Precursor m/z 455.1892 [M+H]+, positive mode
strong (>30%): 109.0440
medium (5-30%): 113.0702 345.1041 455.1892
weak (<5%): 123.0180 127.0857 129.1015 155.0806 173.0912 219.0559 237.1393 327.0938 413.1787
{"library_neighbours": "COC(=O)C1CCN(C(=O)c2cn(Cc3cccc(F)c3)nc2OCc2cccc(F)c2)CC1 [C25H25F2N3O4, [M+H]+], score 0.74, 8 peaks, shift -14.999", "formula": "C24H24F2N4O3", "precursor_ion": "C24H25F2N4O3+", "fragments": "327.0938 C18H13F2N2O2+, 219.0559 C11H8FN2O2+, 113.0702 C5H9N2O+, 109.0440 C7H6F+", "smiles": "CC(=O)N1CCN(C(=O)c2cn(Cc3ccc(F)cc3)nc2OCc2ccc(F)cc2)CC1", "instrument": "Orbitrap ID-X", "collision_energy": "NCE 20"}
